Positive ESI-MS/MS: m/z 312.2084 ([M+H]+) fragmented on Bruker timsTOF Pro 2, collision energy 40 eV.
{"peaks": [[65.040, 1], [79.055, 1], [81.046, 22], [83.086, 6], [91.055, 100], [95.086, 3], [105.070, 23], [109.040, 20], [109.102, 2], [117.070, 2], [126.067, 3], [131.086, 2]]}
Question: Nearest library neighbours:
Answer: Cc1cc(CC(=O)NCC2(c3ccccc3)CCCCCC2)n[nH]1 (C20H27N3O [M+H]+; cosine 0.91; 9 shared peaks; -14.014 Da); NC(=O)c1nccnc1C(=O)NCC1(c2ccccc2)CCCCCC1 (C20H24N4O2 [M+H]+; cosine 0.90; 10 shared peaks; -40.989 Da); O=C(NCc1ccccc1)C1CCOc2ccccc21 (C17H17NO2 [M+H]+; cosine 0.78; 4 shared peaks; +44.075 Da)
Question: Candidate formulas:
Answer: C17H30NO2P (-0.9 ppm), C11H27ClFN7 (+3.5 ppm), C19H25N3O (+4.4 ppm), C12H22FN9 (+9.3 ppm); 14 CHNOPSFCl formulas within 10 ppm
Question: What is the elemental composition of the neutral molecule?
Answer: C19H25N3O
Question: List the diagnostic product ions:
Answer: 91.055 = benzyl/tropylium
Question: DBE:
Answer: 9
Question: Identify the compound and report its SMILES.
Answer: O=C(Cc1ccn[nH]1)NC(CC1CCCCC1)c1ccccc1
Question: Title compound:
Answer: N-(2-cyclohexyl-1-phenylethyl)-2-(1H-pyrazol-5-yl)acetamide
